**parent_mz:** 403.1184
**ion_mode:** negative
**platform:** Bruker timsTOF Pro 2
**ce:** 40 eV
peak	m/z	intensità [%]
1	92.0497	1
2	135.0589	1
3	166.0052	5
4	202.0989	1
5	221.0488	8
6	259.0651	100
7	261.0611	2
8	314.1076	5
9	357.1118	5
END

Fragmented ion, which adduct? [M+HCOO]-
Assigned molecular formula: C18H19ClN4O2
Structure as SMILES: NC(=O)Nc1cccc(C(=O)N2CCNCC2c2cccc(Cl)c2)c1
